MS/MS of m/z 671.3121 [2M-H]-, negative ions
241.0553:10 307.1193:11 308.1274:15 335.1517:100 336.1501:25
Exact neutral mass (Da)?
336.1586
From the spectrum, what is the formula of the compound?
C19H20N4O2
Major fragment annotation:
335.1517 C19H19N4O2-; 307.1193 C17H15N4O2-
Propose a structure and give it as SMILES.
CCn1c(C2CCCN2C(=O)c2cc[nH]c(=O)c2)nc2ccccc21
MS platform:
Bruker timsTOF Pro 2
Which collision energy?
60 eV
